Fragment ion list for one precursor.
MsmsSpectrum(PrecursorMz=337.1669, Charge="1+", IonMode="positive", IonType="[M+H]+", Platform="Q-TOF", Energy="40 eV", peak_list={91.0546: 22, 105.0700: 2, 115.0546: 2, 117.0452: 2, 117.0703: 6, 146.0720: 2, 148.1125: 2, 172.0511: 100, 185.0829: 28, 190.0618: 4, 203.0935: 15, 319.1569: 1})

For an [M+H]+ ion, the uncharged species has mass 337.1669 - 1.0073 = 336.1596 Da.
Formula: C19H20N4O2, +3.0 ppm, RDBE 12 (one of 41 candidates at 10 ppm).
Main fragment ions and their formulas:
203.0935 C10H11N4O+, loss of C9H10O
185.0829 C10H9N4+, loss of C9H12O2
172.0511 C9H6N3O+, loss of C10H15NO
117.0703 C9H9+, loss of C10H12N4O2
91.0546 C7H7+, loss of C12H14N4O2; benzyl/tropylium
Fragment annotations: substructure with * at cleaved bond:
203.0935 *N(C)C(=O)c1ncn(-c2ccccc2)n1
172.0511 *C(=O)c1ncn(-c2ccccc2)n1
117.0703 *CC(*)Cc1ccccc1
91.0546 *Cc1ccccc1
Everything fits N-(1-hydroxy-3-phenylpropan-2-yl)-N-methyl-1-phenyl-1H-1,2,4-triazole-3-carboxamide, C19H20N4O2, SMILES CN(C(=O)c1ncn(-c2ccccc2)n1)C(CO)Cc1ccccc1.
